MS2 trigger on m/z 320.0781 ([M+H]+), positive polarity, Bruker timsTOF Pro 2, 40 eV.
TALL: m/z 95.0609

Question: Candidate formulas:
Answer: C9H15ClN7O2P (-1.6 ppm), C13H13ClF3N3O (+2.8 ppm), C10H19F2NO4S2 (-4.8 ppm), C8H14ClN9OS (-7.0 ppm); 66 CHNOPSFCl formulas within 10 ppm
Question: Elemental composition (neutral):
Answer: C13H13ClF3N3O
Question: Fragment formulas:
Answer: 95.0609 C5H7N2+
Question: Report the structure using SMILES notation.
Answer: Cn1ccnc1CNc1ccc(Cl)cc1OCC(F)(F)F
